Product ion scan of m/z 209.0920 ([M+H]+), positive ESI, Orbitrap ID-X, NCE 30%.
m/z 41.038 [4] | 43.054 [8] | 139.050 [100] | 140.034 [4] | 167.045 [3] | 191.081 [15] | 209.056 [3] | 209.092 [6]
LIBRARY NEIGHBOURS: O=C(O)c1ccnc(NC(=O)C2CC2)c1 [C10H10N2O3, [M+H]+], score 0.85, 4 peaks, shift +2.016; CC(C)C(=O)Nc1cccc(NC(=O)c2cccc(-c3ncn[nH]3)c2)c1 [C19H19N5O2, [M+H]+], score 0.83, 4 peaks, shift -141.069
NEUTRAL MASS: 208.0848
CANDIDATE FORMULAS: C10H12N2O3 (-0.3 ppm), C8H14F2N2S (+0.7 ppm), C5H13ClN6O (+3.8 ppm)
FORMULA: C10H12N2O3
PRECURSOR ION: C10H13N2O3+
SMILES: CC(C)C(=O)Nc1cc(C(=O)O)ccn1
NAME: 2-isobutyramidoisonicotinic acid
